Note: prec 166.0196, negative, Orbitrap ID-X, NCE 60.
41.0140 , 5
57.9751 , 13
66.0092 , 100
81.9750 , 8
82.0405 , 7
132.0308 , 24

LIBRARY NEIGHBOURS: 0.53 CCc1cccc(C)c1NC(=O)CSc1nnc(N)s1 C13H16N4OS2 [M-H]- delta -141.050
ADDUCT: [M-H]-
FORMULA: C5H5N5S
RDBE: 6
CLASS: Organoheterocyclic compounds > Imidazopyrimidines > Purines and purine derivatives
SMILES: Nc1nc(S)c2[nH]cnc2n1
NAME: 6-Thioguanine
REPORTED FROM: Paris polyphylla
